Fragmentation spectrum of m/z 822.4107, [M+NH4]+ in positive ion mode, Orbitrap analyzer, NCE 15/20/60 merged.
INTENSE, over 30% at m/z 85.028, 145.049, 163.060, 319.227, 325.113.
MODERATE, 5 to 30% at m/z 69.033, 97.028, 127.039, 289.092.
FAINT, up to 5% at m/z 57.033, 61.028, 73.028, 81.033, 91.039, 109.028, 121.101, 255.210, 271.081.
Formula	C38H60O18
Name	Rebaudioside B
Smiles	C=C1CC23CCC4C(C)(C(=O)O)CCCC4(C)C2CCC1(OC1OC(CO)C(O)C(OC2OC(CO)C(O)C(O)C2O)C1OC1OC(CO)C(O)C(O)C1O)C3
Main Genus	Stevia
